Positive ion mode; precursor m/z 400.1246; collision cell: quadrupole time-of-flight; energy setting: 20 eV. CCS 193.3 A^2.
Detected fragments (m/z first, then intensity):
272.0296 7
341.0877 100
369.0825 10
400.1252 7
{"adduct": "[M+H]+", "neutral_mass": "399.1165", "formula": "C19H18FN5O2S", "precursor_ion": "C19H19FN5O2S+", "fragments": "369.0825 C18H14FN4O2S+, 341.0877 C17H14FN4OS+, 272.0296 C13H7FN3OS+", "groups": "amide; benzene ring; pyrrolidine; thiophene; aryl fluoride", "smiles": "CNC(=O)C1CCCN1C(=O)c1nc(-c2cccs2)n(-c2cccc(F)c2)n1"}
